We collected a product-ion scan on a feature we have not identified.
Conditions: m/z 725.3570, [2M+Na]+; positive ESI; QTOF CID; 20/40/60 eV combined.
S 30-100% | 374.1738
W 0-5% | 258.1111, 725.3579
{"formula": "C22H25NO3", "smiles": "Cc1ccc(CN(C(=O)C2COCCO2)C2CCc3ccccc32)cc1"}
